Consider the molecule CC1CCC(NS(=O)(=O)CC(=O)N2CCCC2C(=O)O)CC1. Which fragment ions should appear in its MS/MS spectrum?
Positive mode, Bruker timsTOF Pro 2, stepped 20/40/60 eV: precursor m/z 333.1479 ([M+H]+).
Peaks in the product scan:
m/z 70.0655/89%[C4H8N+] 97.1015/23%[C7H13+] 98.0605/20%[C5H8NO+] 100.0765/4%[C5H10NO+] 114.0548/11%[C5H8NO2+] 114.1280/8%[C7H16N+] 128.0711/25%[C6H10NO2+] 150.0231/6%[C4H8NO3S+] 156.0659/38%[C7H10NO3+] 174.0222/8%[C6H8NO3S+] 191.0491/100% 192.0330/2%[C6H10NO4S+] 193.0432/3% 219.0435/25%[C7H11N2O4S+] 220.0280/77%[C7H10NO5S+] 222.0248/5% 237.0548/53%[C7H13N2O5S+] 287.1432/22%[C13H23N2O3S+] 333.1481/7%[C14H25N2O5S+].
CCS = 179.7
